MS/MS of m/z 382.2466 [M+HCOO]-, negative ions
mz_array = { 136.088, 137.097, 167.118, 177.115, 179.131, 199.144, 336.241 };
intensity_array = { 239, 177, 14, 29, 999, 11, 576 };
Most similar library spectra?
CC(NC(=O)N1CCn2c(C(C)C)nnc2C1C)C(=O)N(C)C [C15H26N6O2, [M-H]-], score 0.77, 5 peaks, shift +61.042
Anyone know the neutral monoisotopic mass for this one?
337.2478
What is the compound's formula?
C17H31N5O2
Annotate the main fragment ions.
336.241 C17H30N5O2-, 179.131 C9H15N4-, 136.088 C7H10N3-
Top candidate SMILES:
CCC(CC)(CNC(=O)N1CCn2c(C(C)C)nnc2C1C)OC
Instrument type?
Bruker timsTOF Pro 2
Which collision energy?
20/40/60 eV combined
Collision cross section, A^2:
198.3
